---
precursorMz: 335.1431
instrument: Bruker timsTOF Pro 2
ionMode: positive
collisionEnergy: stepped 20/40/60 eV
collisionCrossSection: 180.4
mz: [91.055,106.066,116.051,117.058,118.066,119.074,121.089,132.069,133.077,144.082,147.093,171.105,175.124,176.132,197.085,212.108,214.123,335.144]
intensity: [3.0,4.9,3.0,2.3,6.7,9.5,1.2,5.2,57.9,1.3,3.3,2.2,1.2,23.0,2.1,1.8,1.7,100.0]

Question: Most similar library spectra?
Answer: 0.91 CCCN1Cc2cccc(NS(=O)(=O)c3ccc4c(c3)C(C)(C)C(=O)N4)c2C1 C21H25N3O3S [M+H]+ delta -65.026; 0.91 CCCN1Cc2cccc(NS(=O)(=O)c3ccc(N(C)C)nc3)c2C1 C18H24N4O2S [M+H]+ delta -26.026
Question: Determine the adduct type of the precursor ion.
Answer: [M+H]+
Question: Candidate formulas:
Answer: C9H24ClFN6O2S (+1.3 ppm), C17H22N2O3S (+2.1 ppm), C10H23FN2O9 (-8.8 ppm); 63 CHNOPSFCl formulas within 10 ppm
Question: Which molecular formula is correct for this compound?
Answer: C17H22N2O3S
Question: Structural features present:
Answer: tertiary amine; aniline nitrogen; sulfonamide; benzene ring; furan
Question: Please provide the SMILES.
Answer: C1c2cccc(NS(=O)(=O)c3cc(C)oc3C)c2CN1CCC
Question: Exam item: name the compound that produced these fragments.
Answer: 2,5-dimethyl-N-(2-propyl-2,3-dihydro-1H-isoindol-4-yl)furan-3-sulfonamide
